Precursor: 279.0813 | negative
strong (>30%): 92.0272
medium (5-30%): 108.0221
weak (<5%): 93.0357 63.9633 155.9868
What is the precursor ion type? [M-H]-. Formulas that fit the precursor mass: C21H12O (-0.9 ppm), C13H16N2O3S (+1.5 ppm), C10H14F2N2O5 (+5.3 ppm), C8H16F4N2O2S (+6.1 ppm), C15H14F2O3 (-9.0 ppm); 33 CHNOPSFCl formulas within 10 ppm. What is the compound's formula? C13H16N2O3S. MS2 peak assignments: 92.0272 C6H4O-. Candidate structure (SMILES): CC(C)Oc1ccc(S(=O)(=O)NC2(C#N)CC2)cc1. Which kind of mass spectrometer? Bruker timsTOF Pro 2. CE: 60 eV. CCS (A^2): 166.3.
